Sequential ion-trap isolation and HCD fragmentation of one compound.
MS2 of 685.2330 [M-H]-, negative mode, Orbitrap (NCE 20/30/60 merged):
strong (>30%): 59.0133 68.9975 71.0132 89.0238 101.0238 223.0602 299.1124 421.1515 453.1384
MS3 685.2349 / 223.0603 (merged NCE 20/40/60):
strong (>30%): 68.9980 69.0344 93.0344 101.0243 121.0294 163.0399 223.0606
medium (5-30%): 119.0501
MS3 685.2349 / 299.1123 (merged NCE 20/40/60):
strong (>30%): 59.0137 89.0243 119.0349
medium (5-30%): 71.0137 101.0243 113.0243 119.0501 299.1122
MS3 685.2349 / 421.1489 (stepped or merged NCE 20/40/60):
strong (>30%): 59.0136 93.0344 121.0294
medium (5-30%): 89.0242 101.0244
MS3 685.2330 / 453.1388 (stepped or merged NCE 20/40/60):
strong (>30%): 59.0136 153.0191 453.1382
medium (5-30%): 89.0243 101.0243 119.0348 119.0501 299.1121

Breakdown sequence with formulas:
C31H41O17-, minus C20H30O12 gives C11H11O5-
C31H41O17-, minus C17H22O10 gives C14H19O7-
C31H41O17-, minus C10H16O8 gives C21H25O9-
C31H41O17-, minus C10H16O6 gives C21H25O11-
FORMULA	C31H42O17
CLASS	Saccharolipids
NP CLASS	Terpenoids > Monoterpenoids
SMILES	CC=C1C(OC2OC(CO)C(O)C(O)C2O)OC=C(C(=O)OC)C1CC(=O)OCC1OC(OCCc2ccc(O)cc2)C(O)C(O)C1O
NAME	Nuezhenide
